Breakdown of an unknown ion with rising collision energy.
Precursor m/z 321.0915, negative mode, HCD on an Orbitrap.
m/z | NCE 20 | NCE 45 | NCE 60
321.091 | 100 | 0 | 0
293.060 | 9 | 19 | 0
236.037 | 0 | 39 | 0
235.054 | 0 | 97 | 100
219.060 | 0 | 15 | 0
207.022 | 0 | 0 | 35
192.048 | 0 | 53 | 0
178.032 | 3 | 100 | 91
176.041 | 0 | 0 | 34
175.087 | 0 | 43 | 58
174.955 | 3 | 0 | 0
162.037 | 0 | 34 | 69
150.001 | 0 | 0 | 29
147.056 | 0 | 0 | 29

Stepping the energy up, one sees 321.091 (C15H17N2O4S-) lose its lead to 235.054 (C11H11N2O2S-).
Q: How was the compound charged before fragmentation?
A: [M-H]-
Q: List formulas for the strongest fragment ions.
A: 293.060 C13H13N2O4S-; 235.054 C11H11N2O2S-; 219.060 C11H11N2OS-; 207.022 C9H7N2O2S-; 192.048 C10H10NOS-; 178.032 C9H8NOS-; 176.041 C9H8N2S-; 162.037 C9H8NS-
Q: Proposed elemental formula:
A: C15H18N2O4S
Q: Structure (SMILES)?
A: CNC(=O)c1c(NC(=O)C2=COCCO2)sc2c1CCCC2
